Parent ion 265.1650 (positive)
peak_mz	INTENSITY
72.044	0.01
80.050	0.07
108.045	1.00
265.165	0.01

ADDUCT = [M+H]+
CANDIDATE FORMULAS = C13H28OS2 (-1.6 ppm), C12H24O6 (+1.6 ppm), C13H20N4O2 (-3.4 ppm); 9 CHNOPSFCl formulas within 10 ppm
FORMULA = C13H20N4O2
GROUPS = amide, urea, piperazine
SMILES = CN(C)C(=O)N1CCN(C(=O)c2cccn2C)CC1
INSTRUMENT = Bruker timsTOF Pro 2
COLLISION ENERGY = 20/40/60 eV combined
CCS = 157.2
